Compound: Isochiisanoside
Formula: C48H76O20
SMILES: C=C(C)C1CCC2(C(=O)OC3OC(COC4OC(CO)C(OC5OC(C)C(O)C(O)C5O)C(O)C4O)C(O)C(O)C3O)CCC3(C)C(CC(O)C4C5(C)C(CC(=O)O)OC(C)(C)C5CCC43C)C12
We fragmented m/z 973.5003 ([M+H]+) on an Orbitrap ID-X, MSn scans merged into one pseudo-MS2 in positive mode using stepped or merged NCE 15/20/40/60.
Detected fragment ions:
M/Z | Int. | annotation
--- | --- | ---
485.326 | 100 | C30H45O5+
425.305 | 43 | 
439.321 | 26 | C29H43O3+
119.085 | 12 | 
381.279 | 11 | 
467.316 | 11 | C30H43O4+
187.148 | 11 | 
647.379 | 10 | C36H55O10+
